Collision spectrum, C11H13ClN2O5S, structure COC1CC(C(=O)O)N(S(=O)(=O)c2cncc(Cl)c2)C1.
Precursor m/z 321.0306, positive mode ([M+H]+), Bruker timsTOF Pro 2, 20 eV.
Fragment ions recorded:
Big peaks [> 30 %]:
321.031 [C11H14ClN2O5S+] 275.026 [C10H12ClN2O3S+] 144.066 [C6H10NO3+]
Mid-size peaks [5–30 %]:
243.000 [C9H8ClN2O2S+] 177.973 [C5H5ClNO2S+]
Small peaks [≤ 5 %]:
100.076 [C5H10NO+] 112.040 [C5H6NO2+] 114.011 [C5H5ClN+]
CCS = 168.0
